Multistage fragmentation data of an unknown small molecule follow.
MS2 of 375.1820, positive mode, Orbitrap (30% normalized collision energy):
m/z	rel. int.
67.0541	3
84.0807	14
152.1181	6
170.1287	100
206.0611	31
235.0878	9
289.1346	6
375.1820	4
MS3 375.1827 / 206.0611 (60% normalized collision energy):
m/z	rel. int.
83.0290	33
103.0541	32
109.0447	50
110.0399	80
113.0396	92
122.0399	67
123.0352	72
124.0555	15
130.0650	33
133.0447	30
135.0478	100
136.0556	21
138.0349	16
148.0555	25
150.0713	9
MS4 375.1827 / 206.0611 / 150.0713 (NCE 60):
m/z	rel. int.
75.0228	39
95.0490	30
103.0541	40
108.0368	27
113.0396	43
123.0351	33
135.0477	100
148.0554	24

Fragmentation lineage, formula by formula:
C19H24FN4O3+, minus C8H15N3O gives C11H9FNO2+, minus C2O2 gives C9H9FN+
Precursor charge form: [M+H]+. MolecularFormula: C19H23FN4O3. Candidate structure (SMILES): O=C(C1CCN(c2ccc(F)cc2)C1=O)N1CCC(N2CCNC2=O)CC1.
